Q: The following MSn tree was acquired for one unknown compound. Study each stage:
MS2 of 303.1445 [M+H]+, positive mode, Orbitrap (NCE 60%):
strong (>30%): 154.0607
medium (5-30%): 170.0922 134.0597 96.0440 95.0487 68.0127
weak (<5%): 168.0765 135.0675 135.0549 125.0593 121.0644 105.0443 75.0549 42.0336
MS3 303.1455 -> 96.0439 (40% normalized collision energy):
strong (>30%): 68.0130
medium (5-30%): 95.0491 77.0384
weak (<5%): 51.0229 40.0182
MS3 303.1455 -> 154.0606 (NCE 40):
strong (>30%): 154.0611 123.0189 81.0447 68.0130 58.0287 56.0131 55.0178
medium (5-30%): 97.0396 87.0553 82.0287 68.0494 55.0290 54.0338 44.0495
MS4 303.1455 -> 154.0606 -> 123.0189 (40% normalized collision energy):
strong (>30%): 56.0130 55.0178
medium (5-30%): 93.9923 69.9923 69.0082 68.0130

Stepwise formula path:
C15H19N4O3+ -(C9H11NO)-> C6H8N3O2+ -(CH5N)-> C5H3N2O2+
Q: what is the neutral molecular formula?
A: C15H18N4O3
Q: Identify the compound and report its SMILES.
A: CCN(N=Cc1ccc(OC)cc1)c1cc(=O)n(C)c(=O)[nH]1
Q: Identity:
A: 4-methoxybenzaldehyde ethyl(1-methyl-2,6-dioxo-1,2,3,6-tetrahydropyrimidin-4-yl)hydrazone
